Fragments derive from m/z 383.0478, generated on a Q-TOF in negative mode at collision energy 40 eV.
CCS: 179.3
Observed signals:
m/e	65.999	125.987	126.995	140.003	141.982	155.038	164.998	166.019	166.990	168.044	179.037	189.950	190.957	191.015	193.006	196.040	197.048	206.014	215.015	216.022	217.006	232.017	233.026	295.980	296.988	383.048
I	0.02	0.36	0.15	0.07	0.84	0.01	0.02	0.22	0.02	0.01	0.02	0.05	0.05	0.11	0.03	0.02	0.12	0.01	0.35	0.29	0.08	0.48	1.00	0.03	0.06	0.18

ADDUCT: [M-H]-
CANDIDATE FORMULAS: C16H17ClN2O5S (+1.1 ppm), C12H10F2N8O3S (-3.6 ppm), C12H21N2O6PS2 (-7.3 ppm); 209 CHNOPSFCl formulas within 10 ppm
FORMULA: C16H17ClN2O5S
FRAGMENTS: 190.957 C6H4ClO3S-; 189.950 C6H3ClO3S-; 126.995 C6H4ClO-
RDBE: 9
SMILES: CCNC(=O)COc1cccc(NS(=O)(=O)c2cccc(Cl)c2O)c1
